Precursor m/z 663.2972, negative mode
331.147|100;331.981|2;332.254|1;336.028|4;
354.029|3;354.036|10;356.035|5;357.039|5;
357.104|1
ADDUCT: [2M-H]-
FORMULA: C18H21FN2O3
FRAGMENTS: 331.147 C18H20FN2O3-
INSTRUMENT: Bruker timsTOF Pro 2
COLLISION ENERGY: 40 eV
CCS: 266.0
